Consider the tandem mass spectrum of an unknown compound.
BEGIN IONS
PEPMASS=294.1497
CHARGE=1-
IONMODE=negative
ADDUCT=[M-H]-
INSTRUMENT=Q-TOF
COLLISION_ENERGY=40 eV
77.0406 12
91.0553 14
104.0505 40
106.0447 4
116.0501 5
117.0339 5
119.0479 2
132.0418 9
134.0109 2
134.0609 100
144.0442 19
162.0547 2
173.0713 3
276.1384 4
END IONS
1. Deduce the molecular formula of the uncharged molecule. C19H21NO2
2. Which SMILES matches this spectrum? O=C(NCc1ccccc1CO)C1CCCc2ccccc21
3. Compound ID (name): N-{[2-(hydroxymethyl)phenyl]methyl}-1,2,3,4-tetrahydronaphthalene-1-carboxamide
